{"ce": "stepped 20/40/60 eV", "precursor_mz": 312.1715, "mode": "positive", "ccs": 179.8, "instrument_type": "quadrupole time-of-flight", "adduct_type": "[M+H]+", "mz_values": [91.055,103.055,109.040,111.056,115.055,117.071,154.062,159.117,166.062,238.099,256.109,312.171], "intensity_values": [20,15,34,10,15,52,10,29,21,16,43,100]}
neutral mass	311.1634
precursor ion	C18H22N3O2+
fragments	256.109 C14H14N3O2+; 117.071 C9H9+; 109.040 C5H5N2O+
formula	C18H21N3O2
rdbe	10
smiles	COc1nccc(C(=O)N2CC(c3ccccc3)CC2(C)C)n1
